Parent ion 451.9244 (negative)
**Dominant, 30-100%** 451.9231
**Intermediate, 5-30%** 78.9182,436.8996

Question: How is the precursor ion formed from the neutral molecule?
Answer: [M-H]-
Question: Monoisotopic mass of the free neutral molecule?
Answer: 452.9324
Question: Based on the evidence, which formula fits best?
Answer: C16H13Br2N3O3
Question: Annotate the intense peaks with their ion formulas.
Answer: 436.8996 C15H9Br2N3O3-, 78.9182 Br-
Question: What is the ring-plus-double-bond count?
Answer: 11
Question: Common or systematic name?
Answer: WHI-P97
Question: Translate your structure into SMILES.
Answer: COc1cc2ncnc(Nc3cc(Br)c(O)c(Br)c3)c2cc1OC
Question: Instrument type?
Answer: Orbitrap ID-X
Question: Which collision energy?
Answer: 20% (normalized)
